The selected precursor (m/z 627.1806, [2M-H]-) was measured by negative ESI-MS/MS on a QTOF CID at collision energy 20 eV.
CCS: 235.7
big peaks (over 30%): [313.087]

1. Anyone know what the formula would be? C13H18N2O5S
